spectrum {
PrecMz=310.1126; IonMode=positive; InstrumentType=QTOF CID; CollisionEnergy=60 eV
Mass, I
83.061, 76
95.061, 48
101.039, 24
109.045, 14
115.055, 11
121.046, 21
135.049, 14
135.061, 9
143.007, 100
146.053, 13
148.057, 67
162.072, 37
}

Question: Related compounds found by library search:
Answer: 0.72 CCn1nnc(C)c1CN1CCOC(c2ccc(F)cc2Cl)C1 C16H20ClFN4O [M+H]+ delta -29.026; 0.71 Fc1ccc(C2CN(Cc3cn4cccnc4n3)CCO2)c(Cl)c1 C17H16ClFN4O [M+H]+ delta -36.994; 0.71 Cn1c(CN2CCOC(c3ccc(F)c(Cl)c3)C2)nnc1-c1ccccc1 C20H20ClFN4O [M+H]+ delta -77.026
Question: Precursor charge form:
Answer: [M+H]+
Question: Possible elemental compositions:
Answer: C17H21Cl2N (+0.7 ppm), C16H15N5S (+1.6 ppm), C15H17ClFN3O (+2.9 ppm), C8H19N7O2S2 (+3.7 ppm), C9H20N5O3PS (+9.3 ppm); 39 CHNOPSFCl formulas within 10 ppm
Question: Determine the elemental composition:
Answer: C15H17ClFN3O
Question: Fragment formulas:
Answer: 148.057 C9H7FN+, 143.007 C7H5ClF+, 83.061 C4H7N2+
Question: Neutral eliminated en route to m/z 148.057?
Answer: C6H11ClN2O
Question: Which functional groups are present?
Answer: tertiary amine; benzene ring; morpholine; imidazole; aryl fluoride; aryl chloride
Question: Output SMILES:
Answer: Cn1cncc1CN1CCOC(c2ccc(F)cc2Cl)C1
